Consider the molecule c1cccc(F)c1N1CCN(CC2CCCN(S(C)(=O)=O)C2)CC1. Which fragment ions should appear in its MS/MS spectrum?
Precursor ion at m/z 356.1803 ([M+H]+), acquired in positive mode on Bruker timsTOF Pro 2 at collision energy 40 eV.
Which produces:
70.0661 30 C4H8N+
82.0660 40 C5H8N+
96.0814 89 C6H10N+
97.0891 58 C6H11N+
98.0970 139 C6H12N+
108.0118 34 C2H6NO2S+
122.0277 572 C3H8NO2S+
138.0720 376 C8H9FN+
150.0721 92 C9H9FN+
176.0747 347 C7H14NO2S+
178.0909 113 C7H16NO2S+
181.1143 58 C10H14FN2+
193.1145 333 C11H14FN2+
219.1167 264
278.2026 38 C16H25FN3+
356.1811 999 C17H27FN3O2S+
